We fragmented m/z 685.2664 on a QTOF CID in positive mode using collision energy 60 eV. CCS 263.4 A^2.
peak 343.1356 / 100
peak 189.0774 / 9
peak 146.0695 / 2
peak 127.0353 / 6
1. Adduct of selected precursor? [2M+H]+
2. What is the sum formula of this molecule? C18H16F2N4O
3. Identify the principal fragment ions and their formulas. 189.0774 C9H9N4O+, 127.0353 C7H5F2+
4. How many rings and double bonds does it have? 12
5. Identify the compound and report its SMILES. O=C(NC(C)Cc1c(F)cccc1F)c1cccc(-n2cncn2)c1
6. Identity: N-[1-(2,6-difluorophenyl)propan-2-yl]-3-(1H-1,2,4-triazol-1-yl)benzamide
